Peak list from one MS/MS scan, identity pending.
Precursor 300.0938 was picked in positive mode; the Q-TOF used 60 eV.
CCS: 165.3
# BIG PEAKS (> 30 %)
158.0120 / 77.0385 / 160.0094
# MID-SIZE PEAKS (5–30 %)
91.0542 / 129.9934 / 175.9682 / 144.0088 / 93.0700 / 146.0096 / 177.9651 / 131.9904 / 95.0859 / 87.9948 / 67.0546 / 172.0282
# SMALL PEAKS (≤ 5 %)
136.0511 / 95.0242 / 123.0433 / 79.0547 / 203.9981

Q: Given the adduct [M+H]+, what is the neutral mass? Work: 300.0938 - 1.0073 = 299.0865 Da.
40 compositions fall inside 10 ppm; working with C13H18ClN3OS (+2.0 ppm; RDBE 6).
Working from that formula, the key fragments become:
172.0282 C6H7ClN3O+, loss of C7H12S
158.0120 C5H5ClN3O+, loss of C8H14S
136.0511 C6H6N3O+, loss of C7H13ClS
129.9934 C4H3ClN2O+, loss of C9H16NS
95.0859 C7H11+, loss of C6H8ClN3OS
95.0242 C4H3N2O+, loss of C9H16ClNS
93.0700 C7H9+, loss of C6H10ClN3OS
91.0542 C7H7+, loss of C6H12ClN3OS
67.0546 C5H7+, loss of C8H12ClN3OS
Substructures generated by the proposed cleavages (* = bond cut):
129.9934 *c1cn[nH]c(=O)c1Cl
95.0859 *CC1(*)CCCCC1
95.0242 *c1cn[nH]c(=O)c1*
93.0700 *CC1(*)CCCCC1
Structure: O=c1[nH]ncc(N2CCSC3(CCCCC3)C2)c1Cl (C13H18ClN3OS).
